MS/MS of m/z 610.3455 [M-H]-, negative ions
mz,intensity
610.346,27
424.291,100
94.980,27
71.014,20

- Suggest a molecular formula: C29H49N5O9
- What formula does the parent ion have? C29H48N5O9-
- Write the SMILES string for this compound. C1(C(C)CC)NC(=O)C2CCCN2C(=O)C(CC(O)CO)OC(=O)CCNC(=O)C(C)N(C)C(=O)C(C(C)C)N(C)C1=O
- Proper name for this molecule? Destruxin Ed1
- Occurs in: Metarhizium anisopliae
- MS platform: Orbitrap ID-X
- CE: NCE 20%
